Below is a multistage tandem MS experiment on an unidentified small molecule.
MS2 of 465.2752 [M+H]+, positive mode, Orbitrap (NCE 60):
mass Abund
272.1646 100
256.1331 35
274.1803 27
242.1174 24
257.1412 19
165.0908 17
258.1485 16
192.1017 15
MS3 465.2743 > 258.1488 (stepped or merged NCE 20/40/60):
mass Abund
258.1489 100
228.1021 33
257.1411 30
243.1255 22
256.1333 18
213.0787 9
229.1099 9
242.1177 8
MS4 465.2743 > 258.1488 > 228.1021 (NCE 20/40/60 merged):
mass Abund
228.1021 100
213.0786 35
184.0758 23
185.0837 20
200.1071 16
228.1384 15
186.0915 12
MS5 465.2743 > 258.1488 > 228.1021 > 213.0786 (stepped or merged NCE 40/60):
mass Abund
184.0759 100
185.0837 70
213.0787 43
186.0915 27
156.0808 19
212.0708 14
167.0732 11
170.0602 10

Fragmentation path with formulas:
C28H37N2O4+ -(C12H17NO2)-> C16H20NO2+ -(C2H6)-> C14H14NO2+ -(CH3)-> C13H11NO2+
Question: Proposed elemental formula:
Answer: C28H36N2O4
Question: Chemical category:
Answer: Emetine alkaloids
Question: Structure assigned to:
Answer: Psychotrine
Question: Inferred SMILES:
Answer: CCC1CN2CCc3cc(OC)c(OC)cc3C2CC1CC1=NCCc2cc(O)c(OC)cc21
Question: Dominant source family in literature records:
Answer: Rubiaceae
